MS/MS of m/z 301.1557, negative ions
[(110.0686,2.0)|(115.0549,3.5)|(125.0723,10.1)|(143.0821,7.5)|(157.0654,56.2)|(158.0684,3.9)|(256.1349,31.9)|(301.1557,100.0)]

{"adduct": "[M-H]-", "candidate_formulas": "C17H22N2O3 (-0.2 ppm), C8H24FN6O3P (-0.6 ppm), C14H26ClF3O (+1.8 ppm), C15H19FN6 (-8.4 ppm); 22 CHNOPSFCl formulas within 10 ppm", "formula": "C17H22N2O3", "fragments": "256.1349 C16H18NO2-; 157.0654 C11H9O-; 143.0821 C6H11N2O2-; 125.0723 C6H9N2O-; 115.0549 C9H7-", "smiles": "Cc1ccccc1C1(C(=O)N2CCCC(O)(C(N)=O)C2)CC1", "name": "3-hydroxy-1-[1-(2-methylphenyl)cyclopropanecarbonyl]piperidine-3-carboxamide", "instrument": "Bruker timsTOF Pro 2", "collision_energy": "stepped 20/40/60 eV", "ccs": "172.5"}
